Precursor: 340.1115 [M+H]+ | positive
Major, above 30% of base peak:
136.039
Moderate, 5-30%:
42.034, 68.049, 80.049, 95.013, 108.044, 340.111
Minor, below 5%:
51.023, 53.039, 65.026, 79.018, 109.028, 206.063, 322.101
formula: C18H17N3O2S
fragments: 136.039 C7H6NO2+, 108.044 C6H6NO+, 68.049 C4H6N+
rdbe: 12
smiles: Cc1ccc(-c2nc(NC(=O)c3ccc(=O)n(C)c3)sc2C)cc1
instrument: Orbitrap ID-X, MSn scans merged into one pseudo-MS2
collision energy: merged NCE 20/30/40/60
